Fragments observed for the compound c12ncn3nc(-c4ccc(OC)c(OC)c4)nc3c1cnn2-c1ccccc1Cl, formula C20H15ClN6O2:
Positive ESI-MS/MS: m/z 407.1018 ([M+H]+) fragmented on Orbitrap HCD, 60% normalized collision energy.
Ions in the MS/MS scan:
152.070 / 437; 163.050 / 150; 179.081 / 138; 210.077 / 209; 229.028 / 122; 271.049 / 156 (C12H8ClN6+); 363.075 / 344 (C18H12ClN6O+); 391.070 / 1000 (C19H12ClN6O2+)
